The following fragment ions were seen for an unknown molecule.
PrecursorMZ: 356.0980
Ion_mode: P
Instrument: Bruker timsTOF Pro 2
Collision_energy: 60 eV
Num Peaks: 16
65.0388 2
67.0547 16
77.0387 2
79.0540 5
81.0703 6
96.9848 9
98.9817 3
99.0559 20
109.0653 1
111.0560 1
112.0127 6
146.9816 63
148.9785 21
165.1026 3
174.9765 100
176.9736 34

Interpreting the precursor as [M+H]+ gives M = 356.0980 - 1.0073, i.e. 355.0907 Da.
Q: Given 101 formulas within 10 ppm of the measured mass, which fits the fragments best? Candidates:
C14H15F2N5O2S -2.1 ppm, 100%
C16H16ClF2N3O2 +2.3 ppm, 100%
C15H16F2N3O3P +2.8 ppm, 100%
C15H19FN3O2PS -3.5 ppm, 100%
No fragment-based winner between C16H16ClF2N3O2 and C14H15F2N5O2S; C16H16ClF2N3O2 is assigned (+2.3 ppm, RDBE 9).
The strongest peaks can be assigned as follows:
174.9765 C7H2ClF2O+, loss of C9H15N3O
146.9816 C6H2ClF2+, loss of C10H15N3O2
99.0559 C4H7N2O+, loss of C12H10ClF2NO
81.0703 C6H9+, loss of C10H8ClF2N3O2
67.0547 C5H7+, loss of C11H10ClF2N3O2
Verdict: Cc1nnc(CC2CCC(NC(=O)c3ccc(F)c(Cl)c3F)C2)o1 (formula C16H16ClF2N3O2).
